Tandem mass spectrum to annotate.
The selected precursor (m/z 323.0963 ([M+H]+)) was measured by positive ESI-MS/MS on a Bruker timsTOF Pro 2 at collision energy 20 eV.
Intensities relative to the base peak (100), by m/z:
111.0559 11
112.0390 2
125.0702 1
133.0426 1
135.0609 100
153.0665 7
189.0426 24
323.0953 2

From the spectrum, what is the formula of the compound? C16H16ClFN2O2. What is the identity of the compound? 3-(5-chloro-3-methyl-1,2-oxazol-4-yl)-N-(5-fluoro-2,3-dihydro-1H-inden-1-yl)propanamide. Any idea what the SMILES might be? Cc1noc(Cl)c1CCC(=O)NC1CCc2cc(F)ccc21.
